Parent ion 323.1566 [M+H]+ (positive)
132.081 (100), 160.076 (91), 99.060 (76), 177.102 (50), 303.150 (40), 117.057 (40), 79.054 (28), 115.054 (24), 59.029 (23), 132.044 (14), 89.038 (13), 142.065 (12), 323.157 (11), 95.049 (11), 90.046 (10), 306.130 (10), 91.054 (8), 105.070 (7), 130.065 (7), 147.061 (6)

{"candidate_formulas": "C17H20F2N2O2 (+0.1 ppm), C8H22F3N6O2P (-0.2 ppm), C9H22ClF3N6O (-0.8 ppm), C11H22N4O7 (+1.5 ppm), C12H20F6N2O (+4.2 ppm); 21 CHNOPSFCl formulas within 5 ppm", "formula": "C17H20F2N2O2", "precursor_ion": "C17H21F2N2O2+", "smiles": "NC(=O)C1Cc2ccccc2N(C(=O)C2CCCC(F)(F)C2)C1", "instrument": "Orbitrap ID-X, MSn scans merged into one pseudo-MS2", "collision_energy": "stepped or merged NCE 20/30/40/60"}
